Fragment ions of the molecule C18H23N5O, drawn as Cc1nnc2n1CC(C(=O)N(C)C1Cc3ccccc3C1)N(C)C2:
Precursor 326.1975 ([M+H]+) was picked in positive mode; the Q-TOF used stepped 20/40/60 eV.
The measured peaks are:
326.199 100 C18H24N5O+
151.099 68 C7H11N4+
117.071 15 C9H9+
110.072 8 C5H8N3+
115.055 7 C9H7+
125.083 3 C5H9N4+
84.056 3 C3H6N3+
134.072 3 C7H8N3+
91.055 3 C7H7+
82.065 2 C5H8N+
CCS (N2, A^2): 180.9
